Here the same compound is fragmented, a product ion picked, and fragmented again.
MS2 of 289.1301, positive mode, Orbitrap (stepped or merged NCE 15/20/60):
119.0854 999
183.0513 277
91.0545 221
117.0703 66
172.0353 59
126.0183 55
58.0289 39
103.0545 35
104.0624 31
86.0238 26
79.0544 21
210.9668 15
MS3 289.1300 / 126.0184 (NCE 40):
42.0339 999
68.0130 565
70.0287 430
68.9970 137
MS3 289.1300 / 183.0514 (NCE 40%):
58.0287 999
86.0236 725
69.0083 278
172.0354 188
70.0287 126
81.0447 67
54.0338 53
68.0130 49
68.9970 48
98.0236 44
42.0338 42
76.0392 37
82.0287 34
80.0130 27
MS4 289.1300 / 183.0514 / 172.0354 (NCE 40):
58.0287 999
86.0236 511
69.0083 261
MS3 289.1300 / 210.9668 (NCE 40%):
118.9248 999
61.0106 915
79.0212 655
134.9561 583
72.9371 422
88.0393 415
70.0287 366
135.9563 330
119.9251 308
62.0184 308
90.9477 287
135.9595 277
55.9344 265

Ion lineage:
C14H17N4O3+, minus C8H10 gives C6H7N4O3+
{"adduct": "[M+H]+", "formula": "C14H16N4O3", "smiles": "Cc1cccc(C)c1CNC(=O)c1cn(CC(=O)O)nn1"}
